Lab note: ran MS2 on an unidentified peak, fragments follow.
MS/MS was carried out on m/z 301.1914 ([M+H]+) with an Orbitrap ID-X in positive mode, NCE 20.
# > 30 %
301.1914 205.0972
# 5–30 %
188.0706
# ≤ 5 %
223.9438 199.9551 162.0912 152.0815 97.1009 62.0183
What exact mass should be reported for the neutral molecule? 300.1838
Give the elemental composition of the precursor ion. C18H25N2O2+
Which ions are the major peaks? 205.0972 C11H13N2O2+; 188.0706 C11H10NO2+
The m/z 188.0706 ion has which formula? C11H10NO2+
m/z 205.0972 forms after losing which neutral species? C7H12
Molecular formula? C18H24N2O2
Calculate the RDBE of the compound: 8
Contained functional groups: amide; lactam; benzene ring
What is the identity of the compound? N-CYCLOHEPTYL-1-ETHYL-2-OXO-2,3-DIHYDRO-1H-INDOLE-5-CARBOXAMIDE
Deduced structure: CCN1C(=O)Cc2cc(C(=O)NC3CCCCCC3)ccc21
